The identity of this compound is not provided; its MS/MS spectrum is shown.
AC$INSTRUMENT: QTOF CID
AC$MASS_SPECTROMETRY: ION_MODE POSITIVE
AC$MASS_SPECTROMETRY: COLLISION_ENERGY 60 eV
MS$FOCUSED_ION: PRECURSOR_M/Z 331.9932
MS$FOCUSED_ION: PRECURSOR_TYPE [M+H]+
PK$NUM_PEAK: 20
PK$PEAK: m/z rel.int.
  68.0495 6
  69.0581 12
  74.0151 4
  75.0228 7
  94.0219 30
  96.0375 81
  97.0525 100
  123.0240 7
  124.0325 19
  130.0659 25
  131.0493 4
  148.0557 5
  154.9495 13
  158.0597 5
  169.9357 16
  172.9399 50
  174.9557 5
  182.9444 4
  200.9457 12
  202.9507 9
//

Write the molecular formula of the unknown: C12H11BrFNO4. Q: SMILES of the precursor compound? Brc1ccc(OCC(=O)NC2(C(=O)O)CC2)c(F)c1. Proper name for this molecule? 1-[2-(4-bromo-2-fluorophenoxy)acetamido]cyclopropane-1-carboxylic acid.
